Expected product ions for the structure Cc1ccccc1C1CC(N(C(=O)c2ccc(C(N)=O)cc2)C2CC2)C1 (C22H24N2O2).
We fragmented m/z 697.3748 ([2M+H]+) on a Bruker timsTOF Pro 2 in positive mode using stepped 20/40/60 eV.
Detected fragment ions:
349.1925 100
148.0406 61
145.1020 36
205.0988 9
105.0710 3
CCS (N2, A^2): 270.4
